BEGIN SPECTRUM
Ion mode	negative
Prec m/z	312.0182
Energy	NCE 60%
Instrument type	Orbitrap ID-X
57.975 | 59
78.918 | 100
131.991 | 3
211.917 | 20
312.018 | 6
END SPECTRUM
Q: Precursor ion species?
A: [M-H]-
Q: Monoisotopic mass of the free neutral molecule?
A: 313.0248
Q: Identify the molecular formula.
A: C12H16BrN3S
Q: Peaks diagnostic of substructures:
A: 78.918 = bromide
Q: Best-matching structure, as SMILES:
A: c1cc(NC(=S)N2CCN(C)CC2)ccc1Br
